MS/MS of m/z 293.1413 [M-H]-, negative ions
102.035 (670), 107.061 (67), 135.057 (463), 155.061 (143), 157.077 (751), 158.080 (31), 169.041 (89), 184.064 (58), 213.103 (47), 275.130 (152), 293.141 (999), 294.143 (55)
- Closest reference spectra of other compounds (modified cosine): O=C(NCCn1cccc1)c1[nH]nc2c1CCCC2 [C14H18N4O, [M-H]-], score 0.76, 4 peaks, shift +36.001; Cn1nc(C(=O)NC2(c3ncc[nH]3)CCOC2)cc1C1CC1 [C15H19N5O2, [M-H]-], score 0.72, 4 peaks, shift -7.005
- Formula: C17H18N4O
- Write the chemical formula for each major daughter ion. 275.130 C17H15N4-; 157.077 C10H9N2-; 155.061 C10H7N2-; 135.057 C7H7N2O-; 102.035 C7H4N-
- Compute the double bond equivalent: 11
- Candidate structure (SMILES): CC(Cc1cnc[nH]1)C(=O)NC1(c2cccc(C#N)c2)CC1
- Any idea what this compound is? N-[1-(3-cyanophenyl)cyclopropyl]-3-(1H-imidazol-5-yl)-2-methylpropanamide
- Which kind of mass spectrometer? Bruker timsTOF Pro 2
- Which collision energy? 20/40/60 eV combined
- CCS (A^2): 173.5
